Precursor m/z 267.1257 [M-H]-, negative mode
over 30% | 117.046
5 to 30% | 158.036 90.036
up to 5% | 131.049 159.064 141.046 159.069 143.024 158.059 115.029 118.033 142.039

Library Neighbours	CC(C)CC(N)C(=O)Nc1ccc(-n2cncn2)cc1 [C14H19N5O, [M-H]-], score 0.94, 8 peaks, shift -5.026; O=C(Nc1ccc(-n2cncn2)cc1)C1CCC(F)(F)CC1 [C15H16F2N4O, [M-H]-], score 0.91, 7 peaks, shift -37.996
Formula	C15H16N4O
Smiles	O=C(Nc1ccc(-n2cncn2)cc1)C1CC=CCC1
Instrument	Bruker timsTOF Pro 2
Collision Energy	60 eV
Ccs	168.1
